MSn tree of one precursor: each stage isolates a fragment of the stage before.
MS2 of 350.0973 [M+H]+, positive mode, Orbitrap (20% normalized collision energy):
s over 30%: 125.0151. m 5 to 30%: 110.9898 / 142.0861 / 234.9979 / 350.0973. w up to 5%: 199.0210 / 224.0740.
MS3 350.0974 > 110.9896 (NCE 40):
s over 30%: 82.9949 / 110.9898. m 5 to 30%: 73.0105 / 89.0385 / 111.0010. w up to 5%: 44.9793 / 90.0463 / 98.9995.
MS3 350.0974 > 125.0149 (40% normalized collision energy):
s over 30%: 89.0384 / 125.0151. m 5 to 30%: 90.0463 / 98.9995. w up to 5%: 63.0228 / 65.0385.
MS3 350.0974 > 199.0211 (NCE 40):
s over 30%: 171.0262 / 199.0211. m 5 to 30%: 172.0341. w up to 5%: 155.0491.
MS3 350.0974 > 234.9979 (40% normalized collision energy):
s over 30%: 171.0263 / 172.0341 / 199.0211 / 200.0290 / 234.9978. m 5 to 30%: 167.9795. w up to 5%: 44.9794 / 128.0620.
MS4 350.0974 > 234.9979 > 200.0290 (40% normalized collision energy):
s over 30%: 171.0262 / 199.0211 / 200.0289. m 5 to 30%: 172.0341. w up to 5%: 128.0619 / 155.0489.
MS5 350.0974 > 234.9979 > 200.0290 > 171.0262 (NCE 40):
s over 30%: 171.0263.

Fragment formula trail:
C18H21ClNO2S+ -(C13H18ClNO)-> C5H3OS+
C18H21ClNO2S+ -(C11H15NO2S)-> C7H6Cl+
What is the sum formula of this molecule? C18H20ClNO2S
Can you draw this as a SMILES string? O=C(c1ccsc1)N1CCC(COCc2ccc(Cl)cc2)CC1
